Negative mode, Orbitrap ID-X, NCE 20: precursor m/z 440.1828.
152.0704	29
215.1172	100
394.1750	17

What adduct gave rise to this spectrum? [M+HCOO]-
Formulas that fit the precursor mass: C22H25N3O4 (+0.2 ppm), C16H31Cl2N5O2 (-2.2 ppm), C15H22F5N7 (-2.8 ppm), C12H26FN9O3S (-4.4 ppm); 43 CHNOPSFCl formulas within 5 ppm
Give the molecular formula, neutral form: C22H25N3O4
Which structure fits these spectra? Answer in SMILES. COc1cc(NC(=O)Nc2ccc3c(c2)CCCN3C(=O)C2CC2)cc(OC)c1
